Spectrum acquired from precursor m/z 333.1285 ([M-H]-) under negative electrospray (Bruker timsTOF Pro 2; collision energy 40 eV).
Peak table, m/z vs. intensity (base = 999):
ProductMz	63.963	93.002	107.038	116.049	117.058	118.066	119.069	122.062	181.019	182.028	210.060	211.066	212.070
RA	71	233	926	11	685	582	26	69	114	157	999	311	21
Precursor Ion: C17H21N2O3S-
Fragments: 210.060 C10H12NO2S-; 118.066 C8H8N-; 117.058 C8H7N-; 107.038 C6H5NO-; 93.002 C2H5O2S-
Formula: C17H22N2O3S
Groups: methoxy, aniline nitrogen, sulfonamide, benzene ring
Smiles: CCS(=O)(=O)Nc1ccc(C(C)Nc2ccccc2OC)cc1
